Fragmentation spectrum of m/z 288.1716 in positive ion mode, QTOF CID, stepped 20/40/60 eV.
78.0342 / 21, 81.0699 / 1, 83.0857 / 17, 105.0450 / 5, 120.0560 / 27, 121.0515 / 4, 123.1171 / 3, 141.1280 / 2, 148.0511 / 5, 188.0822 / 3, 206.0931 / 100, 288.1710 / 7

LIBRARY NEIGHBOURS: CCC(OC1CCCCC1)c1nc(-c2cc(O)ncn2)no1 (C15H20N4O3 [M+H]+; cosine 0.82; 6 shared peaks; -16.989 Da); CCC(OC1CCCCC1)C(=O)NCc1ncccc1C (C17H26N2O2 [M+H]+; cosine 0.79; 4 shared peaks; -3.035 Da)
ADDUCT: [M+H]+
CANDIDATE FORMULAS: C14H26NO3P (-2.5 ppm), C15H26ClNO2 (-3.1 ppm), C16H21N3O2 (+3.3 ppm), C11H21F4N3O (+7.8 ppm), C9H18FN9O (+8.7 ppm); 15 CHNOPSFCl formulas within 10 ppm
FORMULA: C16H21N3O2
FRAGMENTS: 206.0931 C10H12N3O2+; 120.0560 C6H6N3+; 105.0450 C6H5N2+; 83.0857 C6H11+; 78.0342 C5H4N+
GROUPS: pyridine
SMILES: CCC(OC1CCCCC1)c1nc(-c2ccccn2)no1
